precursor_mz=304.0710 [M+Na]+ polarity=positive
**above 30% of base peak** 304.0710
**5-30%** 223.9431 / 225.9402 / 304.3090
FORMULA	C14H16ClNO3
PRECURSOR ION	C14H16ClNNaO3+
RDBE	7
INSTRUMENT	Orbitrap ID-X
COLLISION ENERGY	merged NCE 20/60
